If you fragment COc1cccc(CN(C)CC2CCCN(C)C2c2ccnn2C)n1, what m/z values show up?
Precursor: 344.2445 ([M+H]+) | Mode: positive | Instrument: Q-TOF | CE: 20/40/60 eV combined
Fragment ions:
77.039:7[C6H5+] 122.060:76[C7H8NO+] 165.103:100[C9H13N2O+] 192.150:6[C11H18N3+] 344.246:22[C19H30N5O+]
Ion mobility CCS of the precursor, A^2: 177.3
